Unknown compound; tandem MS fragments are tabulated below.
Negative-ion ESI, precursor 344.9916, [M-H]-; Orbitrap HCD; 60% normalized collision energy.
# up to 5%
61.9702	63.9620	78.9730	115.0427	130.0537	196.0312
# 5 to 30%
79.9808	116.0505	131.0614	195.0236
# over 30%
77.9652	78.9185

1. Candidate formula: C12H15BrN2O3S
2. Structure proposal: CC(C)C(=O)N1CCc2cc(Br)c(S(N)(=O)=O)cc21
